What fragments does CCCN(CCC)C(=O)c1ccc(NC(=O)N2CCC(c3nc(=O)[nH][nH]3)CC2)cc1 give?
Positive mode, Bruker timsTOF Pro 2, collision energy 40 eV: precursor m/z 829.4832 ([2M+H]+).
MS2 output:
195.0875,3 / 221.1630,4 / 314.1260,47 / 315.1192,2 / 415.2451,100
Ion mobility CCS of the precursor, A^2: 284.6
